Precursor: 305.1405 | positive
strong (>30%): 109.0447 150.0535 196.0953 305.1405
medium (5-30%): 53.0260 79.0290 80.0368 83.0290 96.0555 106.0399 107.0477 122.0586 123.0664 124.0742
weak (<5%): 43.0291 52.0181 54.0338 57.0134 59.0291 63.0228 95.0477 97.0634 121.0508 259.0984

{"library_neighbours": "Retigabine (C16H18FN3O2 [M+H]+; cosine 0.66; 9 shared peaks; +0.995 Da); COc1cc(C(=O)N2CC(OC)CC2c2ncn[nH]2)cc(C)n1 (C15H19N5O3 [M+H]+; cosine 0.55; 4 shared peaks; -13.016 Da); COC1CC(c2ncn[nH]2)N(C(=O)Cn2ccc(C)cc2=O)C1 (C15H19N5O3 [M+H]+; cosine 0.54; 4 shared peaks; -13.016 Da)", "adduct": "[M+H]+", "neutral_mass": "304.1336", "candidate_formulas": "C15H17FN4O2 (-1.1 ppm), C17H21ClN2O (-3.3 ppm), C10H20N6O3S (+4.8 ppm); 20 CHNOPSFCl formulas within 5 ppm", "formula": "C15H17FN4O2", "fragments": "196.0953 C8H12N4O2+; 150.0535 C6H6N4O+; 124.0742 C5H8N4+; 123.0664 C5H7N4+; 109.0447 C7H6F+", "class": "Benzylamines", "smiles": "CCOC(=O)Nc1ccc(NCc2ccc(F)cc2)nc1N", "name": "Flupirtine", "instrument": "Orbitrap ID-X, MSn scans merged into one pseudo-MS2", "collision_energy": "merged NCE 15/20/30/40/60"}
